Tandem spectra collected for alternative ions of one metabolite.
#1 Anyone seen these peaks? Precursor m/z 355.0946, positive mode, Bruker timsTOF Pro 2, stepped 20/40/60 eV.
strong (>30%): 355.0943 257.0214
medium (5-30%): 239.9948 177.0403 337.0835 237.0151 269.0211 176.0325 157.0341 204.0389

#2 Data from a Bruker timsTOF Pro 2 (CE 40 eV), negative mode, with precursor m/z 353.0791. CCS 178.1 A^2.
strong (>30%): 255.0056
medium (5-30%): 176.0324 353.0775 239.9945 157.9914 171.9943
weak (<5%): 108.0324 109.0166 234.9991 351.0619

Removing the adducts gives 354.0873 from 355.0946 as [M+H]+, 354.0864 from 353.0791 as [M-H]-.
{"formula": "C13H17F3N2O4S", "fragments": "from the [M-H]- precursor, 255.0056 C7H6F3N2O3S-, 239.9945 C7H5F3NO3S-, 176.0324 C7H5F3NO-, 171.9943 C5H4N2O3S-, 157.9914 C5H4NO3S-", "smiles": "O=S(=O)(NC1CCCCC1O)c1ccc(OCC(F)(F)F)nc1"}
